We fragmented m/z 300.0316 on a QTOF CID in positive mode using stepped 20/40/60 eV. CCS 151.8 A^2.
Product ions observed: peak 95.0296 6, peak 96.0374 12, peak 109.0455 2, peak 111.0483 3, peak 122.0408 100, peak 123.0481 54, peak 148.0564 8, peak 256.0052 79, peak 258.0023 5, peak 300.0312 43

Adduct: [M+H]+
Neutral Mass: 299.0239
Precursor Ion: C10H10F4NO3S+
Formula: C10H9F4NO3S
Smiles: O=S(=O)(c1cc(F)ccc1N1CC(O)C1)C(F)(F)F
